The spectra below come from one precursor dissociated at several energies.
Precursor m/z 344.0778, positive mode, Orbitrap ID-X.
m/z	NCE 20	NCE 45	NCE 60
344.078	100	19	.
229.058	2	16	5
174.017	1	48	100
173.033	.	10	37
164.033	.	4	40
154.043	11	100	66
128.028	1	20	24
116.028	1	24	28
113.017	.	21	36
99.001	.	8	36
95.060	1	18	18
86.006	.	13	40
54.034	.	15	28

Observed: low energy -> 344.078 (C13H13F3N5OS+) base peak; high energy -> 174.017 (C7H3F3NO+) base peak.
{"adduct": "[M+H]+", "fragments": "229.058 C10H8F3N2O+, 174.017 C7H3F3NO+, 154.043 C6H8N3S+, 128.028 C4H6N3S+, 116.028 C3H6N3S+, 113.017 C4H5N2S+, 99.001 C3H3N2S+, 95.060 C5H7N2+", "formula": "C13H12F3N5OS", "smiles": "Cc1nnc(N2CC(NC(=O)c3ccc(C(F)(F)F)nc3)C2)s1"}
